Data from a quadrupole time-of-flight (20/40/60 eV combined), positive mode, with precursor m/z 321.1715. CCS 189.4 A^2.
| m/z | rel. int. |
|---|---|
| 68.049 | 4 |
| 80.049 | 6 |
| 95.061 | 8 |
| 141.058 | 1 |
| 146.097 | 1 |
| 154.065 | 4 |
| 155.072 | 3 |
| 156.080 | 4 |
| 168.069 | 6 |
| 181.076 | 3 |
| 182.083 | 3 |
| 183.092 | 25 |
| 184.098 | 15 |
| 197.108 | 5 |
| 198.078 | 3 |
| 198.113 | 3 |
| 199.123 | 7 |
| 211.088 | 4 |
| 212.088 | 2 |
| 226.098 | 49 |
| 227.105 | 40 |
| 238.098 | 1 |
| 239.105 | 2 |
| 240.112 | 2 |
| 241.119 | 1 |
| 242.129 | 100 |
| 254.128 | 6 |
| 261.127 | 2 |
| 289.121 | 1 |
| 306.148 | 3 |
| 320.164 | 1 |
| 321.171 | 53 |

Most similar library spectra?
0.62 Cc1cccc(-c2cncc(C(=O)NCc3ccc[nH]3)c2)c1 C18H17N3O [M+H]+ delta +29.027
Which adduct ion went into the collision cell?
[M+H]+
From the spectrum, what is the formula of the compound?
C19H20N4O
Proposed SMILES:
CN(C)c1ccc(-c2cncc(C(=O)NCc3ccc[nH]3)c2)cc1
